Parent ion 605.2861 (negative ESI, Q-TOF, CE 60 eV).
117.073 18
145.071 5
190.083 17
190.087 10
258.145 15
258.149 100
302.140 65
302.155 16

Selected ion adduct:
[2M-H]-
State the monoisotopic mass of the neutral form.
303.1471
Molecular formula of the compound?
C17H21NO4
Annotated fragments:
302.140 C17H20NO4-, 258.149 C16H20NO2-, 190.087 C11H12NO2-, 117.073 C9H9-
Structure, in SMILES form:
COc1cccc(C2CC2C(=O)N2CCC(C)(C(=O)O)C2)c1
